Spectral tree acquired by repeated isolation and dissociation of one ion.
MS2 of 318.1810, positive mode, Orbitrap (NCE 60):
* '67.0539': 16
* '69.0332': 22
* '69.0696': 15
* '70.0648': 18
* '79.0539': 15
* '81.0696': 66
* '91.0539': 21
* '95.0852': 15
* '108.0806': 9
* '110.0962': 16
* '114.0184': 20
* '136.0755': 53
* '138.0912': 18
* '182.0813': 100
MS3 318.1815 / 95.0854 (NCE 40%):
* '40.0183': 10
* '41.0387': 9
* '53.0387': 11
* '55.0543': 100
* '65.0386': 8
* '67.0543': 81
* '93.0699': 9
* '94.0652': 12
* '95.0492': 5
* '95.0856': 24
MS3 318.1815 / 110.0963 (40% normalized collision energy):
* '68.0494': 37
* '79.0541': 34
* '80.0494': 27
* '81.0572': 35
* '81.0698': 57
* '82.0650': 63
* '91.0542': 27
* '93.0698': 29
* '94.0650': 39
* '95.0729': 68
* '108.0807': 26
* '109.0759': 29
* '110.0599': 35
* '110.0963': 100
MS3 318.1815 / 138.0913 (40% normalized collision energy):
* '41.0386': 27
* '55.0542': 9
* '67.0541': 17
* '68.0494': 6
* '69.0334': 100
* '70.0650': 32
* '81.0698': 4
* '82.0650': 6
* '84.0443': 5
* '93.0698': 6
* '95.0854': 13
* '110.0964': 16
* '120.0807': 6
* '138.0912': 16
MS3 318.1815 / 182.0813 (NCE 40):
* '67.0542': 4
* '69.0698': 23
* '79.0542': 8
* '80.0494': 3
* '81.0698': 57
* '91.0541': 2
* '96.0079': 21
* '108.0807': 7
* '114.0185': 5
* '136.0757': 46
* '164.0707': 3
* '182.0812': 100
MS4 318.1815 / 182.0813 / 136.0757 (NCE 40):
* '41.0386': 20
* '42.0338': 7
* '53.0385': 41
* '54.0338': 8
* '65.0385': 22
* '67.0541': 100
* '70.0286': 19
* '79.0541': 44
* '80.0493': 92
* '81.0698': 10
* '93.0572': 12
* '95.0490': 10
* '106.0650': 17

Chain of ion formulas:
C17H24N3O3+, minus C10H13N3O3 gives C7H11+
C17H24N3O3+, minus C10H12N2O3 gives C7H12N+
C17H24N3O3+, minus C9H12N2O2 gives C8H12NO+
{"adduct": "[M+H]+", "formula": "C17H23N3O3", "smiles": "C(=O)(c1coc(C2CCCC2)n1)N1CCC(N2CCCC2=O)C1"}
